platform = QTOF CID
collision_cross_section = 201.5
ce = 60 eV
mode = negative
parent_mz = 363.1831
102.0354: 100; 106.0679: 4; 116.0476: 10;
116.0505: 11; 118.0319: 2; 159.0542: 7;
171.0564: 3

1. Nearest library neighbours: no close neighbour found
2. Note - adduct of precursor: [M-H]-
3. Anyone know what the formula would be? C21H24N4O2
4. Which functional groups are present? amide, aniline nitrogen, benzene ring
5. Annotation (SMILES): c1cccc(N(CC)CCNC(=O)c2ccc(-c3nnc(C)o3)cc2)c1C
